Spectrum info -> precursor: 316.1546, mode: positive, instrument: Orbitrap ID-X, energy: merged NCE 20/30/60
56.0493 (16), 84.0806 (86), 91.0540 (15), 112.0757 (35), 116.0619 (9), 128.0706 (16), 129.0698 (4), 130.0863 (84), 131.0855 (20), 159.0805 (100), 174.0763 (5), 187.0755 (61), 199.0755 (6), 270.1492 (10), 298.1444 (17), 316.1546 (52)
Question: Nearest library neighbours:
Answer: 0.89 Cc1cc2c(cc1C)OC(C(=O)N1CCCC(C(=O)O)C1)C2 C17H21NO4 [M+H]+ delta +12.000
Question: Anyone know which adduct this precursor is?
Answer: [M+H]+
Question: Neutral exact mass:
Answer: 315.1471
Question: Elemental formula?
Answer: C18H21NO4
Question: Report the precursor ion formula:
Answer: C18H22NO4+
Question: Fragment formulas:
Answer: 159.0805 C11H11O+, 130.0863 C6H12NO2+, 84.0806 C5H10N+
Question: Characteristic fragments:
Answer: 84.0806 = tetrahydropyridinium (piperidine type)
Question: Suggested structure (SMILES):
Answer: C1CC(C(=O)O)CN(C(=O)Cc2coc3c(C)c(C)ccc23)C1
